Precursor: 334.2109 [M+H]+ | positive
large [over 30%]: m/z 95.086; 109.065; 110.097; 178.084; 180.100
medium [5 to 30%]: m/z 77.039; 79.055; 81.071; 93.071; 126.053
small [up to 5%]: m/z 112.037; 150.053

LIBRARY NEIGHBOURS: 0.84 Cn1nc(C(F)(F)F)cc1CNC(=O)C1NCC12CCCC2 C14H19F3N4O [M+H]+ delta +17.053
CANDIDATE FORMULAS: C16H26F3N3O (+2.5 ppm), C11H27N9OS (-6.9 ppm), C15H28FN3O4 (-8.3 ppm), C16H32ClN3S (+9.2 ppm); 17 CHNOPSFCl formulas within 10 ppm
FORMULA: C16H26F3N3O
FRAGMENTS: 180.100 C8H13F3N+; 178.084 C8H11F3N+; 110.097 C7H12N+; 109.065 C7H9O+; 95.086 C7H11+
GROUPS: amide; secondary amine; tertiary amine; piperidine; trifluoromethyl
SMILES: O=C(NCC1CCN(CC(F)(F)F)CC1)C1NCC12CCCC2
INSTRUMENT: Bruker timsTOF Pro 2
COLLISION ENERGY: 40 eV
CCS: 176.8
